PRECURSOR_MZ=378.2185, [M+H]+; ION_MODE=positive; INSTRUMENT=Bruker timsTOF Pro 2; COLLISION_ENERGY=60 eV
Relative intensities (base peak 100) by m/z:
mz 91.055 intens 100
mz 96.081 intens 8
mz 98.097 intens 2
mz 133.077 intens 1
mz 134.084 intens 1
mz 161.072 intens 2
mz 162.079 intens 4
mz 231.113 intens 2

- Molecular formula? C23H27N3O2
- Structure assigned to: 1-benzyl-4-methyl-N-(2-oxo-1,2,3,4-tetrahydroquinolin-6-yl)piperidine-4-carboxamide
- Candidate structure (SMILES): CC1(C(=O)Nc2ccc3c(c2)CCC(=O)N3)CCN(Cc2ccccc2)CC1
